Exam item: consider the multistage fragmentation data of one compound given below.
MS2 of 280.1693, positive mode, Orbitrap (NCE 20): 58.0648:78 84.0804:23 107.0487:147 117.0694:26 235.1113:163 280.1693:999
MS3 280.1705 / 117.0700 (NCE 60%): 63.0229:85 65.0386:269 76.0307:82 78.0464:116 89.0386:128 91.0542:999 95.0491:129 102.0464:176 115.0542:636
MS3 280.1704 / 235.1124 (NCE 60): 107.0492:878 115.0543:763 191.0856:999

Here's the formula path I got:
C19H22NO+, minus C10H13NO gives C9H9+
C19H22NO+, minus C2H7N gives C17H15O+
{"adduct": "[M+H]+", "formula": "C19H21NO", "name": "doxepin", "smiles": "CN(C)CCC=C1c2ccccc2COc2ccccc21"}
